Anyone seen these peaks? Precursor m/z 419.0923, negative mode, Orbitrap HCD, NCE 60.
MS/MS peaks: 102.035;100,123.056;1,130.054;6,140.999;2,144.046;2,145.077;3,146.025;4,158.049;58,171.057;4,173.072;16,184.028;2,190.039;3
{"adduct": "[M-H]-", "neutral_mass": "420.0989", "formula": "C22H17ClN4O3", "smiles": "Cn1nc(CC(=O)Nc2ccc(Oc3ccncc3)c(Cl)c2)c2ccccc2c1=O"}
